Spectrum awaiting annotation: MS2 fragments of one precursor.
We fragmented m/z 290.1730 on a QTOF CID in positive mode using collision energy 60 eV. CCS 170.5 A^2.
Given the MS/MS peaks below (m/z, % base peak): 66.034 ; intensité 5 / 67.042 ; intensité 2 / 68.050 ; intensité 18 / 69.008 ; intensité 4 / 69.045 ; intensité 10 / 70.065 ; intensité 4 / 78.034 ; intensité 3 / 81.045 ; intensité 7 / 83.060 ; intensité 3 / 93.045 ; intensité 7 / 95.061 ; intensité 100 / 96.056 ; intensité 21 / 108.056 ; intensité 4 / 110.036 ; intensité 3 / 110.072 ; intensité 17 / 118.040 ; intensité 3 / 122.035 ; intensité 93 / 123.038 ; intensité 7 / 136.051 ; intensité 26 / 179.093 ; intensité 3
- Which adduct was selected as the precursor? [M+H]+
- Formula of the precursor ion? C13H20N7O+
- Interpreted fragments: 136.051 C6H6N3O+; 122.035 C5H4N3O+; 110.072 C5H8N3+; 96.056 C4H6N3+; 95.061 C5H7N2+; 81.045 C4H5N2+; 69.045 C3H5N2+; 68.050 C4H6N+
- What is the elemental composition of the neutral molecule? C13H19N7O
- Rings/DBs: 8
- Substructures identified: tertiary amine; urea; pyrazole
- Give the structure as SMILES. CN1CCn2nc(NC(=O)NCCc3cn[nH]c3)cc2C1
